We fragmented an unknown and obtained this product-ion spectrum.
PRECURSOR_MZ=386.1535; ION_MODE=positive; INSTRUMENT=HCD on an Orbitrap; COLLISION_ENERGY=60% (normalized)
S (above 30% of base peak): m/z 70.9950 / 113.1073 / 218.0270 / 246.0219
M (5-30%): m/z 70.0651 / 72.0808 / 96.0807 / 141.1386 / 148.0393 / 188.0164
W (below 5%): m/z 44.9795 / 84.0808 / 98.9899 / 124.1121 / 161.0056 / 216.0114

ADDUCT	[M+H]+
NEUTRAL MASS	385.1460
DIAGNOSTIC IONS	70.0651 = pyrrolinium (proline/pyrrolidine immonium)
FORMULA	C20H23N3O3S
SMILES	O=C(Cc1csc(-c2ccc3c(c2)OCO3)n1)N1CCC(N2CCCC2)C1
